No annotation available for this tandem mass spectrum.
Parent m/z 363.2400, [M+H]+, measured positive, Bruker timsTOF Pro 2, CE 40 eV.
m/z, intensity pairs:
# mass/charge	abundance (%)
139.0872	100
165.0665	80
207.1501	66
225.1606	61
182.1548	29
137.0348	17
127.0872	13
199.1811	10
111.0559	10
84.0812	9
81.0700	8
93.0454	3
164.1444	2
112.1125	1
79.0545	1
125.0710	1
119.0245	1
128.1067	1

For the [M+H]+ case the neutral comes to 363.2400 - 1.0073 = 362.2327 Da.
Neutral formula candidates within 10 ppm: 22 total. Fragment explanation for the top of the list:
C19H30N4O3 +2.6 ppm, 99%
C13H31N8O2P +5.4 ppm, 76%
C12H27FN10O2 +6.8 ppm, 76%
On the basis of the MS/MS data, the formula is C19H30N4O3 (+2.6 ppm; 7 rings and double bonds).
Can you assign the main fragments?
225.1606 C12H21N2O2+, loss of C7H10N2O
207.1501 C12H19N2O+, loss of C7H12N2O2
182.1548 C11H20NO+, loss of C8H11N3O2
165.0665 C8H9N2O2+, loss of C11H22N2O
139.0872 C7H11N2O+, loss of C12H20N2O2
137.0348 C6H5N2O2+, loss of C13H26N2O
127.0872 C6H11N2O+, loss of C13H20N2O2
Annotated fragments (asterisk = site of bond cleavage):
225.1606 *C(=O)NC1CCN(C2CCCCC2O)CC1
207.1501 *C(=O)NC1CCN(C2CCCCC2*)CC1
182.1548 *C1CCN(C2CCCCC2O)CC1
165.0665 *C(=O)Nc1cccn(CC)c1=O
Output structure CCn1cccc(NC(=O)NC2CCN(C3CCCCC3O)CC2)c1=O, formula C19H30N4O3.
